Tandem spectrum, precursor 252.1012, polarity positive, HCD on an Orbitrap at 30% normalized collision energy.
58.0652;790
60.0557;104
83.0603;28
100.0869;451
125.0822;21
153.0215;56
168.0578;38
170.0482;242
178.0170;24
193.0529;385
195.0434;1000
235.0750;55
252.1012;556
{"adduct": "[M+H]+", "neutral_mass": "251.0938", "formula": "C11H14ClN5", "fragments": "195.0434 C8H8ClN4+, 100.0869 C4H10N3+, 58.0652 C3H8N+", "smiles": "CC1(C)N=C(N)N=C(N)N1c1ccc(Cl)cc1", "name": "Cycloguanil"}
